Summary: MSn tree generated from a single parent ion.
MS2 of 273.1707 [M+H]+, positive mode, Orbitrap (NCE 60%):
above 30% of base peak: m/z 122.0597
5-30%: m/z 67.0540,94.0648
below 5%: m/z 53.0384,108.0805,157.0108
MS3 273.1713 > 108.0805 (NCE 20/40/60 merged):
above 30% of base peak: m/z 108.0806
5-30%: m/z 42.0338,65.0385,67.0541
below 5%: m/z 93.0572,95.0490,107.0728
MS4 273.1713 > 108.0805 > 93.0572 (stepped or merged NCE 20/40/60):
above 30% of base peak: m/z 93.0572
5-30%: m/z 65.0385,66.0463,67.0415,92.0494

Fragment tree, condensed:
C15H21N4O+ -(C8H11N3O)-> C7H10N+ -(CH3)-> C6H7N+
Formula	C15H20N4O
Smiles	n1ccn(C2CCN(C(=O)c3ccc(C)n3C)CC2)c1
